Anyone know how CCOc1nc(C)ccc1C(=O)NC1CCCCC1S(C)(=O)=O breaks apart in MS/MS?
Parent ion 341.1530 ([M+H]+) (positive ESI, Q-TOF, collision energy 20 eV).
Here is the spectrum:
dominant, over 30%: 164.071 [C9H10NO2+] | intermediate, 5 to 30%: 136.040 [C7H6NO2+] / 233.129 [C13H17N2O2+] / 313.122 [C14H21N2O4S+] / 341.153 [C16H25N2O4S+] | minor, up to 5%: 135.056 [C7H7N2O+]
